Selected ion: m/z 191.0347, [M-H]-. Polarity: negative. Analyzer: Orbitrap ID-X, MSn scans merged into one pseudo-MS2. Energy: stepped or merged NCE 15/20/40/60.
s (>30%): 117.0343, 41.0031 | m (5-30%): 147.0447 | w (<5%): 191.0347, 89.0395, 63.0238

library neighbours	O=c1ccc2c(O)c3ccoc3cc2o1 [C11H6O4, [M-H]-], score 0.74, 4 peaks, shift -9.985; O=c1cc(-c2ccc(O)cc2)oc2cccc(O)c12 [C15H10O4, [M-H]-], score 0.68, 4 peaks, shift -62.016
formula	C10H8O4
fragments	147.0447 C9H7O2-, 117.0343 C8H5O-
neutral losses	CO2 (carbon dioxide) to 147.0447
smiles	c12ccccc1oc(C(=O)O)c2CO
